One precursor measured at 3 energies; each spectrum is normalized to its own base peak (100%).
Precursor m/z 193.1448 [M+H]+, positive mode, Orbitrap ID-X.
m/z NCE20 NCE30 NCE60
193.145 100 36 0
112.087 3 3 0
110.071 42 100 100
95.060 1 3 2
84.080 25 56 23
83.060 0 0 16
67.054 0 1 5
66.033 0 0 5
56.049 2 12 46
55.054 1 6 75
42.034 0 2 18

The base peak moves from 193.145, C10H17N4+, at the lowest energy to 110.071, C5H8N3+, at the highest.
FRAGMENTS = 110.071 C5H8N3+; 84.080 C5H10N+; 83.060 C4H7N2+; 56.049 C3H6N+; 55.054 C4H7+; 42.034 C2H4N+
FORMULA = C10H16N4
SMILES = Cc1cc(NC2CCNCC2)ncn1
